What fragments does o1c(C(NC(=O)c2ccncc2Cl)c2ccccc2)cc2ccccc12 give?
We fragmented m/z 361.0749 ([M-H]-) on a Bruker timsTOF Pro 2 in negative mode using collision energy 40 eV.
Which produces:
102.0357:5 111.9951:34 117.0347:100 127.0064:3 248.0663:10 248.0747:9 324.0909:4
Ion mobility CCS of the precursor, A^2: 190.0
